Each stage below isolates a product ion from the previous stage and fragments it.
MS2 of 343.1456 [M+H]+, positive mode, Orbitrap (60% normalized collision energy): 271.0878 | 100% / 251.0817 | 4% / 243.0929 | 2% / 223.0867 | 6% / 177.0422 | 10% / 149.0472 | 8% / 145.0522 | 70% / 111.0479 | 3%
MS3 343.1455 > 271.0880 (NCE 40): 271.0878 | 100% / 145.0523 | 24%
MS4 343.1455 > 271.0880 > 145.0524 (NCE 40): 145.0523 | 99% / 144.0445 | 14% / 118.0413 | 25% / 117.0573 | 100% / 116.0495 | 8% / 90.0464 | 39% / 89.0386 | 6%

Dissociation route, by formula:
C19H20FN2O3+ -(C4H8O)-> C15H12FN2O2+ -(C6H5FNO)-> C9H7NO+
Formula: C19H19FN2O3
Smiles: CC(C)(O)COc1ccc2c(Oc3ccc(N)cc3F)ccnc2c1
